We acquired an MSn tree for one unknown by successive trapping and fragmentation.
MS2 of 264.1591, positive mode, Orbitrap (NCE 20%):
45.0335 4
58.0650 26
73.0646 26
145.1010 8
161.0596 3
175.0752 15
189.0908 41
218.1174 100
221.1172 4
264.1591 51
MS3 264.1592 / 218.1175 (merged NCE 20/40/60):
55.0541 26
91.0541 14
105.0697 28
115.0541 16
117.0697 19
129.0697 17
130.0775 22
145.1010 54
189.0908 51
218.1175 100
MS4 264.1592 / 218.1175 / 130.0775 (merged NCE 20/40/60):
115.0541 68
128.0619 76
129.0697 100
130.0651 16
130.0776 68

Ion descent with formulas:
C15H22NO3+, minus C2H6O gives C13H16NO2+, minus C3H6NO2 gives C10H10+
Adduct	[M+H]+
Formula	C15H21NO3
Smiles	CCOC1CCNC(c2ccc(C(=O)OC)cc2)C1
